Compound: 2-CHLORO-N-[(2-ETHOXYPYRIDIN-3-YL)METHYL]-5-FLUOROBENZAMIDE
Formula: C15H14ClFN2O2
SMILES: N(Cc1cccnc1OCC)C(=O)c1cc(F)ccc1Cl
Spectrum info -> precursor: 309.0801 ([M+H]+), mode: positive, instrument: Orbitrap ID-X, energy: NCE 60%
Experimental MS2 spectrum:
53.0383; 3
80.0490; 35 <C5H6N+>
96.0440; 6 <C5H6NO+>
108.0439; 100 <C6H6NO+>
156.9847; 10 <C7H3ClFO+>
